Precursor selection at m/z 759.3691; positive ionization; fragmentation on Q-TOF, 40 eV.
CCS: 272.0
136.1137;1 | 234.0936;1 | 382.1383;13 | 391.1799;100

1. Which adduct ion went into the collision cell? [2M+Na]+
2. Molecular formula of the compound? C22H25FN2O2
3. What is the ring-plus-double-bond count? 11
4. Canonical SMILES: c1ccc(C2(C(=O)NCC(=O)Nc3c(C)cc(C)cc3C)CCC2)cc1F
5. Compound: 2-{[1-(3-fluorophenyl)cyclobutyl]formamido}-N-(2,4,6-trimethylphenyl)acetamide
